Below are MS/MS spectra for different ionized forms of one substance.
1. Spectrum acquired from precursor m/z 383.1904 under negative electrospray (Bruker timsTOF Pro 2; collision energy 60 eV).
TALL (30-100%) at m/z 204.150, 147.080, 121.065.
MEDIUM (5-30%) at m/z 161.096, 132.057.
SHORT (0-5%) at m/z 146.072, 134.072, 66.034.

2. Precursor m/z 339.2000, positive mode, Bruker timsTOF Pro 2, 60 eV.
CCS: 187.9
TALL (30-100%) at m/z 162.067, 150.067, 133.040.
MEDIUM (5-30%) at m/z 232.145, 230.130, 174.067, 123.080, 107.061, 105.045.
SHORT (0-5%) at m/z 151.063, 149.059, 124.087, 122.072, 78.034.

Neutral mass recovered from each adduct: 338.1922 from 383.1904 as [M+HCOO]-; 338.1927 from 339.2000 as [M+H]+.
{"formula": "C17H24F2N4O", "fragments": "from the [M+H]+ precursor, 232.145 C13H18N3O+; 162.067 C8H8N3O+; 150.067 C7H8N3O+; 133.040 C7H5N2O+; 107.061 C6H7N2+", "smiles": "c1nc(N2CCCCC2C)c(C)cc1NC(=O)NC1CC(F)(F)C1"}
